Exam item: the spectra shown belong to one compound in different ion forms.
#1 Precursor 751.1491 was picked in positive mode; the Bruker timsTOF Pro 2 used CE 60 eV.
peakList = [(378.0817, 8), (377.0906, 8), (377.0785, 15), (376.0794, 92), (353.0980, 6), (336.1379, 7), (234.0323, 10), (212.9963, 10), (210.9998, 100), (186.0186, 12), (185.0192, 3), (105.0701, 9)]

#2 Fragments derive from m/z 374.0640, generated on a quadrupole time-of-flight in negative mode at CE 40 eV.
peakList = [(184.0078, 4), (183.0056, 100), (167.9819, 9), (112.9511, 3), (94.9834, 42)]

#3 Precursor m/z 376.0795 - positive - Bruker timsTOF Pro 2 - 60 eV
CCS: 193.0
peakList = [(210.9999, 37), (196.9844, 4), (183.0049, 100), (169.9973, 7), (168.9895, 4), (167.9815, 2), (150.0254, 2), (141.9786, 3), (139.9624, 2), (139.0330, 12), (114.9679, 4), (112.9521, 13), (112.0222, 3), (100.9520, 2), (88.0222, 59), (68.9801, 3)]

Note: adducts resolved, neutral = 375.0709 from 751.1491 as [2M+H]+, 375.0713 from 374.0640 as [M-H]-, 375.0722 from 376.0795 as [M+H]+.
What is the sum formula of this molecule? C17H17N3O3S2. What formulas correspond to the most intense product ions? from the [2M+H]+ precursor, 210.9998 C8H7N2OS2+; 105.0701 C8H9+. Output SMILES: CN(C)c1nc2sc(C(=O)Nc3ccc4c(c3)OCCCO4)cc2s1.
